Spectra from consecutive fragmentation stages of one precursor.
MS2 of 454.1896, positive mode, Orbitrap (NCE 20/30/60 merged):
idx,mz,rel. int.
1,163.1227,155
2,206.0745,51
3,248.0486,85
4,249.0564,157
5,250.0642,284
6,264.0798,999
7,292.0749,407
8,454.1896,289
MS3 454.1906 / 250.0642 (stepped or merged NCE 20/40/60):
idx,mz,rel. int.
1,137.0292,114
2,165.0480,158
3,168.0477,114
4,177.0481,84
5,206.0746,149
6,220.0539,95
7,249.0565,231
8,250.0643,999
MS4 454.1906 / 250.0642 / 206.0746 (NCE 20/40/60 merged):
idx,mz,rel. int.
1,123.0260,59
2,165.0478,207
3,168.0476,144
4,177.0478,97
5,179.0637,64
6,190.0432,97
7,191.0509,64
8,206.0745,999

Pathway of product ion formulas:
C23H28N5O3S+, minus C12H16N2O gives C11H12N3O2S+, minus CO2 gives C10H12N3S+
1. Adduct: [M+H]+
2. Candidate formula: C23H27N5O3S
3. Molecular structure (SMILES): C1CN(C(=O)CSc2c(CC)cnc3c2c(=O)n(C)c(=O)n3C)CCN1c1ccccc1
